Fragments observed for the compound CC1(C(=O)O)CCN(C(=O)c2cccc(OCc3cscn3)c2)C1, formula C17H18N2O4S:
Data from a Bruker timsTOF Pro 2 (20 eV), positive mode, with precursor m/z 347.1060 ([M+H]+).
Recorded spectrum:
strong (>30%): 218.028 347.107
medium (5-30%): 98.006 112.076 220.025
Collision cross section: 177.6
